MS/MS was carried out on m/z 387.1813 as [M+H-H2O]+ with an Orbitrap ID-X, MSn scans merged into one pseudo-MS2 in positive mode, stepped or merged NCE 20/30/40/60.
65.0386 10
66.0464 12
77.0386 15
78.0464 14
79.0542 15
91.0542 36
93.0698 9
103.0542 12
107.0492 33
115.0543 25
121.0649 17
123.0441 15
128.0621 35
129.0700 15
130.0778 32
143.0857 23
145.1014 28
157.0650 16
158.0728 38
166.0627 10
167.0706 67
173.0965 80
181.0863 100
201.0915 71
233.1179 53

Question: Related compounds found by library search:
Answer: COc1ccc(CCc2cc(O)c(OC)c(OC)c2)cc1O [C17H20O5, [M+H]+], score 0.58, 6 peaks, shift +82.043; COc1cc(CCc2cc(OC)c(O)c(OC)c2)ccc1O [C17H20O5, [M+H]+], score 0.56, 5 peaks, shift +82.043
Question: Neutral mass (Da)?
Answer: 404.1835
Question: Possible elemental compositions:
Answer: C22H28O7 (+2.7 ppm), C14H33ClN4O5S (-3.5 ppm), C21H29N2O4P (-4.7 ppm); 57 CHNOPSFCl formulas within 5 ppm
Question: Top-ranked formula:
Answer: C22H28O7
Question: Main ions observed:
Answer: 233.1179 C14H17O3+; 201.0915 C13H13O2+; 181.0863 C10H13O3+; 173.0965 C12H13O+; 167.0706 C9H11O3+
Question: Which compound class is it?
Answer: Lignans, neolignans and related compounds > Furanoid lignans > Tetrahydrofuran lignans
Question: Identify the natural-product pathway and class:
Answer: Shikimates and Phenylpropanoids / Lignans
Question: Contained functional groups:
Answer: phenol, methoxy, benzene ring
Question: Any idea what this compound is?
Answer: Fragransin B2
Question: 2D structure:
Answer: COc1cc(C2OC(c3cc(OC)c(O)c(OC)c3)C(C)C2C)cc(OC)c1O
